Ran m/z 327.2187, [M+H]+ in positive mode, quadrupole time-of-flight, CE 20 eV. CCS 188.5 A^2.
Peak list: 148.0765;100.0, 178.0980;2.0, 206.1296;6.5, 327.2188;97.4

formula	C19H26N4O
fragments	206.1296 C11H16N3O+; 148.0765 C9H10NO+
smiles	CCn1cc(C2CCN(C(=O)c3ccc(N(C)C)cc3)CC2)cn1
